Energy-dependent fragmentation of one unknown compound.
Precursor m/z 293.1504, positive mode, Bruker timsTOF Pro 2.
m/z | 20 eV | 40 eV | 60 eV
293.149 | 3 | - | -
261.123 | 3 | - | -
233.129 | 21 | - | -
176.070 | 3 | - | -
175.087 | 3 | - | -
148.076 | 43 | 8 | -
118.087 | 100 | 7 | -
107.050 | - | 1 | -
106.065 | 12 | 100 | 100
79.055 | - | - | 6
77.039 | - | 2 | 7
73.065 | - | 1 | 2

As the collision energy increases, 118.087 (C5H12NO2+) gives way to 106.065 (C7H8N+) as the dominant ion.
- Which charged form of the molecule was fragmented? [M+H]+
- Major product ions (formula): 233.129 C13H17N2O2+, 148.076 C9H10NO+, 118.087 C5H12NO2+, 106.065 C7H8N+
- Formula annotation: C15H20N2O4
- Molecular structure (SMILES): O=C(C)Nc1ccc(CC(=O)NC(C)(C)C(=O)OC)cc1
